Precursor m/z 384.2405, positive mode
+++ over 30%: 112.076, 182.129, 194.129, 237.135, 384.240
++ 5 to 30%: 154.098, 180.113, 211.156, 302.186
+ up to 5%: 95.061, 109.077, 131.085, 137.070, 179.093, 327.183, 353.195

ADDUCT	[M+H]+
NEUTRAL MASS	383.2321
FORMULA	C21H29N5O2
FRAGMENTS	237.135 C11H17N4O2+; 194.129 C10H16N3O+; 182.129 C9H16N3O+
RDBE	10
SMILES	CN1CCOC(CNC(=O)NCC2CC2c2ccccc2)C1c1cnn(C)c1
INSTRUMENT	Bruker timsTOF Pro 2
COLLISION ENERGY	20 eV
CCS	188.4
